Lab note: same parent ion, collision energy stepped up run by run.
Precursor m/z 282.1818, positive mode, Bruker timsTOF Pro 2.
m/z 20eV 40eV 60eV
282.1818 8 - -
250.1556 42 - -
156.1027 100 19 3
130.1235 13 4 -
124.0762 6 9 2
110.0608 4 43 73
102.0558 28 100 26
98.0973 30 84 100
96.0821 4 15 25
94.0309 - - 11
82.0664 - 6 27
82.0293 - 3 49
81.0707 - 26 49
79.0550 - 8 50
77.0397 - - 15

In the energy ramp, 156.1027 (C8H14NO2+) starts as the base peak and 98.0973 (C6H12N+) ends as it.
{"adduct": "[M+H]+", "fragments": "250.1556 C13H20N3O2+; 156.1027 C8H14NO2+; 130.1235 C7H16NO+; 110.0608 C6H8NO+; 98.0973 C6H12N+; 96.0821 C6H10N+; 94.0309 C5H4NO+; 82.0664 C5H8N+", "formula": "C14H23N3O3", "smiles": "COC1CCCN(C(=O)NCCc2cc(C)no2)CC1"}
